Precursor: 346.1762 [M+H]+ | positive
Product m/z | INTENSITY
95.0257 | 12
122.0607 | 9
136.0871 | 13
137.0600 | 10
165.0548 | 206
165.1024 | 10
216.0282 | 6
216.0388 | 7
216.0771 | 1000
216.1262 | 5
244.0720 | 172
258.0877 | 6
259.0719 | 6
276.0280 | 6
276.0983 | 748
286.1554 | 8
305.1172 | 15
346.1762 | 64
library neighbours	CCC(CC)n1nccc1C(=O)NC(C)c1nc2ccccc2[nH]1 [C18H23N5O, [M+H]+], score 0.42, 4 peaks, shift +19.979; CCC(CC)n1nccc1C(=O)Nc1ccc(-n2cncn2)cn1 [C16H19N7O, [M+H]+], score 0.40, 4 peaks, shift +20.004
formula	C18H23N3O4
smiles	CCC(CC)n1nccc1C(=O)NC(C(=O)OC)c1cccc(O)c1
instrument	Orbitrap ID-X
collision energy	15% (normalized)
